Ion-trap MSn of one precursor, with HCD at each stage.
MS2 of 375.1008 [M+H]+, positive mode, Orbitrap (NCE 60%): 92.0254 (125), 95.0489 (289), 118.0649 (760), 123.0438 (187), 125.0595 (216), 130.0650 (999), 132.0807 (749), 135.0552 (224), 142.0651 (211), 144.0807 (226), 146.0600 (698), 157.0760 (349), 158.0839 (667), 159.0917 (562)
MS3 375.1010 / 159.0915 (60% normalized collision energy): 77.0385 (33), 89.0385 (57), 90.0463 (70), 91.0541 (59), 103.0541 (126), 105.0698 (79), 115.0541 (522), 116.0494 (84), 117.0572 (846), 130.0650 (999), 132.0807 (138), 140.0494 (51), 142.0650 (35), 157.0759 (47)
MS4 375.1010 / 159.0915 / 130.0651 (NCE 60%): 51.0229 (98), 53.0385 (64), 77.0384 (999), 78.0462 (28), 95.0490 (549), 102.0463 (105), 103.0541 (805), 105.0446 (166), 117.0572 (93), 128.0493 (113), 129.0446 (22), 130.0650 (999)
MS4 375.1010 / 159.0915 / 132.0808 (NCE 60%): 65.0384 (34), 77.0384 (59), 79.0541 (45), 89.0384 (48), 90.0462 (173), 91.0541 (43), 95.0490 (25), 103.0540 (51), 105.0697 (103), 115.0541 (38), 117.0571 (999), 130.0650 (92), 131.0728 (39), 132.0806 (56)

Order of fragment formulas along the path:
C18H19N2O5S+, minus C8H8O5S gives C10H11N2+, minus CH3N gives C9H8N+
C18H19N2O5S+, minus C8H8O5S gives C10H11N2+, minus CHN gives C9H10N+
Question: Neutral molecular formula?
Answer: C18H18N2O5S
Question: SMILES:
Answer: COc1ccc(S(=O)(=O)NC(Cc2c[nH]c3ccccc23)C(=O)O)cc1
Question: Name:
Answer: N-[(4-methoxyphenyl)sulfonyl]tryptophan
